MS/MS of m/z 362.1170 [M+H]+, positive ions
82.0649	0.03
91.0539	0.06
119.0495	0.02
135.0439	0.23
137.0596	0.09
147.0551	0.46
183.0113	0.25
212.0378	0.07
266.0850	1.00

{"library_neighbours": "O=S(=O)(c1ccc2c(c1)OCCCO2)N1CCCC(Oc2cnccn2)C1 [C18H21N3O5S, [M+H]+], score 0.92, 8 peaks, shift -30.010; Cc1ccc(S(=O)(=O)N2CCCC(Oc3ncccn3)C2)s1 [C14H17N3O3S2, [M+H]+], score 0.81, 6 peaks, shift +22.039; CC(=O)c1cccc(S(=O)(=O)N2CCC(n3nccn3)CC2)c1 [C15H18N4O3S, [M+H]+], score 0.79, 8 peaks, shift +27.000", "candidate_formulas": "C17H19N3O4S (+0.3 ppm), C10H25ClN5O3PS (-1.9 ppm), C14H23ClF3NO2S (+2.0 ppm), C12H22F3N3O2S2 (-2.3 ppm), C11H22Cl2FN5O3 (+3.7 ppm); 48 CHNOPSFCl formulas within 5 ppm", "formula": "C17H19N3O4S", "fragments": "266.0850 C13H16NO3S+, 212.0378 C9H10NO3S+, 183.0113 C8H7O3S+, 147.0551 C8H7N2O+, 91.0539 C7H7+", "rdbe": "10", "groups": "sulfonamide, benzene ring, piperidine", "smiles": "O=S(=O)(c1ccc2c(c1)CCO2)N1CCCC(Oc2cccnn2)C1", "instrument": "Orbitrap ID-X", "collision_energy": "stepped or merged NCE 15/20/60"}
